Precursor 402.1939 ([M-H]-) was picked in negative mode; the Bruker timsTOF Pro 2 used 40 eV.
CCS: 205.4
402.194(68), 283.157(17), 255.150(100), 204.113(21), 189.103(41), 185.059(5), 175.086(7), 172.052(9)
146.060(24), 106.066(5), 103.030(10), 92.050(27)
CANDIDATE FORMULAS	C12H30FN7O5S (-0.3 ppm), C23H25N5O2 (+0.9 ppm), C17H36Cl2FN3S (+5.1 ppm), C19H31ClFN3O3 (-6.5 ppm); 78 CHNOPSFCl formulas within 10 ppm
FORMULA	C23H25N5O2
FRAGMENTS	255.150 C16H19N2O-; 204.113 C11H14N3O-; 189.103 C11H13N2O-; 146.060 C9H8NO-; 92.050 C6H6N-
NAME	3-[(3aS,6aS)-3a-[3-(pyridin-3-yl)-1,2,4-oxadiazol-5-yl]-octahydrocyclopenta[c]pyrrol-2-yl]-N-phenylpropanamide
SMILES	O=C(CCN1CC2CCCC2(c2nc(-c3cccnc3)no2)C1)Nc1ccccc1
